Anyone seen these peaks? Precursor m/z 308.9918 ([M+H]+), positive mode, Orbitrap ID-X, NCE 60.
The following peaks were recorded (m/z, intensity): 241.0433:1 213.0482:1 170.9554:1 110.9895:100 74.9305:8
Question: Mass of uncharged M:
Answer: 307.9845
Question: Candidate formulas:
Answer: C13H9ClN2OS2 (+0.1 ppm), C18H3ClF2O (+1.5 ppm), C11H11ClFO3PS (+2.0 ppm), C8H4ClF3N6S (-4.4 ppm); 38 CHNOPSFCl formulas within 5 ppm
Question: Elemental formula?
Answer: C13H9ClN2OS2
Question: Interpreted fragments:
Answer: 110.9895 C5H3OS+
Question: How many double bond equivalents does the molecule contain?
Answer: 10
Question: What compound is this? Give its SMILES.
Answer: Cc1cc2sc(NC(=O)c3cccs3)nc2cc1Cl
